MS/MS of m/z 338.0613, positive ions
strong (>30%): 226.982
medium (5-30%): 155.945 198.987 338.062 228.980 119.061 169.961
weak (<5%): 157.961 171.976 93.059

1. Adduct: [M+H]+
2. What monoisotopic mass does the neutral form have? 337.0538
3. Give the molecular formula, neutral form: C13H16BrN5O
4. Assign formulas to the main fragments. 226.982 C8H8BrN2O+, 198.987 C7H8BrN2+, 155.945 C5H3BrN+
5. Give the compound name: 5-bromo-2-(dimethylamino)-N-(1-ethyl-1H-pyrazol-4-yl)pyridine-3-carboxamide
6. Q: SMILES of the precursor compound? CCn1cc(NC(=O)c2cc(Br)cnc2N(C)C)cn1
7. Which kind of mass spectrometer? Bruker timsTOF Pro 2
8. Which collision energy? 20/40/60 eV combined
9. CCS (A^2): 175.4
